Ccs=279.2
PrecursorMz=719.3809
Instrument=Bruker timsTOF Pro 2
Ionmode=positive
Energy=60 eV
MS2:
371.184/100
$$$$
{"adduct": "[2M+Na]+", "formula": "C21H24N4O", "fragments": "371.184 C21H24N4NaO+"}
